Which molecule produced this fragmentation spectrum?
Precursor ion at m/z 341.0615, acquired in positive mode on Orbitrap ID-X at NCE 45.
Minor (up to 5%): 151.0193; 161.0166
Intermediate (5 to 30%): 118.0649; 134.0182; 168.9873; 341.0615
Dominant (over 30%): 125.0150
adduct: [M+H]+
formula: C17H13ClN4S
smiles: Cc1ccc(-c2nnc3sc(Cc4cccc(Cl)c4)nn23)cc1
